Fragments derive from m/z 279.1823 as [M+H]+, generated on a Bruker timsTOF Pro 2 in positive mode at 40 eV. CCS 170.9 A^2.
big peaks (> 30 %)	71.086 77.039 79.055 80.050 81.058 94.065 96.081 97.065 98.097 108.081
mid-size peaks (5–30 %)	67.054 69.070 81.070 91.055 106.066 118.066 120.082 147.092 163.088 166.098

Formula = C14H22N4O2
Rdbe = 6
Groups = amide
Smiles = C=CC1OCCC1NC(=O)c1cn(CCC(C)C)nn1
